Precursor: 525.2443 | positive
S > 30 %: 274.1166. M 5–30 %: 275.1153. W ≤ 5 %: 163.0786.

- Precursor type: [2M+Na]+
- Molecular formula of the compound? C12H17N3O3
- Elemental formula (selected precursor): C24H34N6NaO6+
- Note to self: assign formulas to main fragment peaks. 274.1166 C12H17N3NaO3+
- What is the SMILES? CN(C)C(=O)N1CCN(C(=O)c2ccco2)CC1
- Instrument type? Bruker timsTOF Pro 2
- Which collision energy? 20/40 eV combined
- CCS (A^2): 217.3
